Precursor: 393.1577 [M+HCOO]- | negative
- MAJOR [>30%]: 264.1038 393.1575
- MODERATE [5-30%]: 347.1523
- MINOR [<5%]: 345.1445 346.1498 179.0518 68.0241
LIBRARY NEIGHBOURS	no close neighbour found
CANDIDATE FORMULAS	C14H26Cl2N6 (-0.3 ppm), C17H21FN4O3 (-0.8 ppm), C12H25ClN8S (-4.7 ppm); 61 CHNOPSFCl formulas within 10 ppm
FORMULA	C17H21FN4O3
FRAGMENTS	347.1523 C17H20FN4O3-; 264.1038 C14H15FNO3-
SMILES	COc1ccc(CCC(=O)N2CCC(O)(Cn3ccnn3)C2)cc1F
INSTRUMENT	Bruker timsTOF Pro 2
COLLISION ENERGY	20 eV
CCS	187.1
